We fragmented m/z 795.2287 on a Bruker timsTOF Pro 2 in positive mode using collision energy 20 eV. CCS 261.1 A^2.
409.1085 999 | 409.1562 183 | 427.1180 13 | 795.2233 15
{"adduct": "[2M+Na]+", "formula": "C19H16F2N4O3"}
